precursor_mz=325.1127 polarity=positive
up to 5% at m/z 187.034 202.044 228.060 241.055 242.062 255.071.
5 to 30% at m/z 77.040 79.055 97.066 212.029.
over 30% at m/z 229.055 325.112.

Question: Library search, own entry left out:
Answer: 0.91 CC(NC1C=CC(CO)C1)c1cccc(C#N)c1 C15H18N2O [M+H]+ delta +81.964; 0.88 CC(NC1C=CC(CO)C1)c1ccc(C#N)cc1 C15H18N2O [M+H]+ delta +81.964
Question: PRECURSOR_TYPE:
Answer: [M+H]+
Question: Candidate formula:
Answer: C17H16N4OS
Question: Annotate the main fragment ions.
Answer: 229.055 C11H9N4S+; 79.055 C6H7+; 77.040 C6H5+
Question: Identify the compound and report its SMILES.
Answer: n1sc2c(NC3CC4CCC3O4)ncnc2c1-c1ccccc1
Question: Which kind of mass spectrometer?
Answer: Bruker timsTOF Pro 2
Question: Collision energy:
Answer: 40 eV
Question: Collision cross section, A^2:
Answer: 179.8
